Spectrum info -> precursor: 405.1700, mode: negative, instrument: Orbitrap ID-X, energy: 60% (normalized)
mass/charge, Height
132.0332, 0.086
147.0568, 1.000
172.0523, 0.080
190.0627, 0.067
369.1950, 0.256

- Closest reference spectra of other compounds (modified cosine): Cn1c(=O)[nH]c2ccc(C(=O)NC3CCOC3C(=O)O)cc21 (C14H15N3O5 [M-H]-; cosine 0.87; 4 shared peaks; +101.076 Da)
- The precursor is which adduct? [M+Cl]-
- Possible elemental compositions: C20H26N4O3 (+0.3 ppm), C16H31FO8 (+0.8 ppm), C17H35FO3S2 (-1.5 ppm); 28 CHNOPSFCl formulas within 5 ppm
- Molecular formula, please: C20H26N4O3
- Losses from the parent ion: ClH (hydrogen chloride) to 369.1950
- Detected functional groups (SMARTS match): amide; benzene ring; pyrrolidine; imidazole
- Which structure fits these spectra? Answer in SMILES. Cn1c(=O)[nH]c2ccc(C(=O)NC3CCN(C(=O)C4CCCCC4)C3)cc21
